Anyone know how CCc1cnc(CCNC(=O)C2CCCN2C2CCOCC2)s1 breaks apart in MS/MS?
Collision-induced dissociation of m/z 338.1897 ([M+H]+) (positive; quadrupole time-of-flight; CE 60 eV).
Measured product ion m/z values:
67.0547/122[C5H7+] 68.0498/21[C4H6N+] 70.0656/342[C4H8N+] 84.0809/195[C5H10N+] 85.0655/56[C5H9O+] 87.0263/37
96.0816/36[C6H10N+] 110.0969/999[C7H12N+] 125.0288/32[C6H7NS+] 126.0908/28[C7H12NO+] 128.0532/107[C6H10NS+] 140.0528/212[C7H10NS+]
154.1230/430[C9H16NO+]
